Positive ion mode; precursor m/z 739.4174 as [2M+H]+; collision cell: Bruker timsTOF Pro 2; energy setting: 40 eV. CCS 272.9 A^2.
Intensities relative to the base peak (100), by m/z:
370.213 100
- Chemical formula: C21H27N3O3
- Which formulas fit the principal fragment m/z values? 370.213 C21H28N3O3+
